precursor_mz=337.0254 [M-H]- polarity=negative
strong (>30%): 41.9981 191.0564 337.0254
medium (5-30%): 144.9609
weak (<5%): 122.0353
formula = C14H12Cl2N4O2
diagnostic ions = 41.9981 = cyanate
groups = amide, benzene ring, aryl chloride
smiles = Clc1cc(Cl)ccc1C(=O)NCCNC(=O)c1cnccn1
instrument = Orbitrap ID-X, MSn scans merged into one pseudo-MS2
collision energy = stepped or merged NCE 20/30/40/60
